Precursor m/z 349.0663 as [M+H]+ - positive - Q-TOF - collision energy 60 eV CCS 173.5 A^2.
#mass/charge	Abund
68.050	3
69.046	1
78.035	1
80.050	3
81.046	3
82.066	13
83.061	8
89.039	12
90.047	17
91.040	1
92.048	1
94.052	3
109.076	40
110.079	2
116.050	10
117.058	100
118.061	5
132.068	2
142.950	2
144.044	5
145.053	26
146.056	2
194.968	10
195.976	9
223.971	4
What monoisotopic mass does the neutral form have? 348.0586. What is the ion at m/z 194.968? C8H6BrN+. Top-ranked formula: C15H17BrN4O. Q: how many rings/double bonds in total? 9. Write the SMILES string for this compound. Cn1cc(CCNC(=O)c2cc(Br)cnc2C2CC2)cn1.
